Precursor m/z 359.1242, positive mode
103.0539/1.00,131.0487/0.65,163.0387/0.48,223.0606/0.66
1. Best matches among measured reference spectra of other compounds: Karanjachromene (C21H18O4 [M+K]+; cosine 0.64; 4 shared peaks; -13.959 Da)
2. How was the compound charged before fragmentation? [M+Na]+
3. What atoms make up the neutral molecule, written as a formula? C21H20O4
4. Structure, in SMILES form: O1c2c(c(OC)cc3c2C2C(O3)C2(C)C)C(=O)CC1c1ccccc1
5. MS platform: Orbitrap ID-X
6. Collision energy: NCE 60%
